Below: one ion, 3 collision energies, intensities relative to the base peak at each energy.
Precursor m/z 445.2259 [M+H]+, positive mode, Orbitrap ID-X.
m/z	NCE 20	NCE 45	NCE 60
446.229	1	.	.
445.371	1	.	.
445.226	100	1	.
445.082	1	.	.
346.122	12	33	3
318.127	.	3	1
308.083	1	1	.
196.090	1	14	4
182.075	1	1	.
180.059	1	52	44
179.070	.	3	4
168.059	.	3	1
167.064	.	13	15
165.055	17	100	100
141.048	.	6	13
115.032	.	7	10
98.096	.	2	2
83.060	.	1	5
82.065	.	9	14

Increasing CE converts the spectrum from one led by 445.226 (C23H33N4O3S+) to one led by 165.055 (C9H9O3+).
fragments	346.122 C17H20N3O3S+; 196.090 C9H14N3S+; 180.059 C8H10N3S+; 167.064 C8H11N2S+; 165.055 C9H9O3+; 141.048 C6H9N2S+; 82.065 C5H8N+
formula	C23H32N4O3S
smiles	COc1ccc(C(=O)N2CCN(c3nc(CN4CCC(C)CC4)cs3)CC2)c(OC)c1
name	1-(2,4-DIMETHOXYBENZOYL)-4-{4-[(4-METHYLPIPERIDIN-1-YL)METHYL]-1,3-THIAZOL-2-YL}PIPERAZINE
